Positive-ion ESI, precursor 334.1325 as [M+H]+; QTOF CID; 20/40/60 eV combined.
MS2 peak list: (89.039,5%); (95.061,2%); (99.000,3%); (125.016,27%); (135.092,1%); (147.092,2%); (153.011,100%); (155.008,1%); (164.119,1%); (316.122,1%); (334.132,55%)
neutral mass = 333.1244
formula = C17H20ClN3O2
smiles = Cc1ccc(C(=O)N2CC(CO)C(c3cnn(C)c3)C2)c(Cl)c1
